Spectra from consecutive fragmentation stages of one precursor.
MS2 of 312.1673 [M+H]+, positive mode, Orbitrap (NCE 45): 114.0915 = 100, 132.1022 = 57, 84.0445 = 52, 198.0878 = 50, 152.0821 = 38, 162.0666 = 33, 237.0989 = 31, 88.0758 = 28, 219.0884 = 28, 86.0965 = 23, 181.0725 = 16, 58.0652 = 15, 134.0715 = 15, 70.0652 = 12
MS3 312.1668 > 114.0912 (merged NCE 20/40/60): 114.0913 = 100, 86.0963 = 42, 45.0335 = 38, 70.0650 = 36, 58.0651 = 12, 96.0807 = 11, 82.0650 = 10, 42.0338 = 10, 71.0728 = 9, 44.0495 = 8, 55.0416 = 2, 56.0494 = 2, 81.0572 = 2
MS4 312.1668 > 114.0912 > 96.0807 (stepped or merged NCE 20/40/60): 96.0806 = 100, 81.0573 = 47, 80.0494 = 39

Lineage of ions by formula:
C13H22N5O4+ -(C7H10N4O3)-> C6H12NO+ -(H2O)-> C6H10N+
1. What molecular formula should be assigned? C13H21N5O4
2. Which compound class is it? Imidazopyrimidines / Purines and purine derivatives
3. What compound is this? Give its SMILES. CN(CCO)CC(O)Cn1cnc2c1c(=O)n(C)c(=O)n2C
4. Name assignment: Xanthinol
